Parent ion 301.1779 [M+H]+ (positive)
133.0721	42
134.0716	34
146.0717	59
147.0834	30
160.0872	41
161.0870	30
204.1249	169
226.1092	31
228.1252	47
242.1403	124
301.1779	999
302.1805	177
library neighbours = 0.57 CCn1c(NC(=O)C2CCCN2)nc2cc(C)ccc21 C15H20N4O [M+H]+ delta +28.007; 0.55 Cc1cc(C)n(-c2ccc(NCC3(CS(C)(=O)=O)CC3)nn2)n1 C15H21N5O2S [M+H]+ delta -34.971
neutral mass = 300.1699
candidate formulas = C7H22ClFN10 (+1.6 ppm), C15H20N6O (+2.5 ppm), C17H26F2S (-5.7 ppm), C12H26F2N2O2S (+7.7 ppm); 22 CHNOPSFCl formulas within 10 ppm
formula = C15H20N6O
smiles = Cc1cc(C)n(-c2ccc(NC3CCC(=O)N(C)C3)nn2)n1
instrument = Bruker timsTOF Pro 2
collision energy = 20/40/60 eV combined
ccs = 163.6
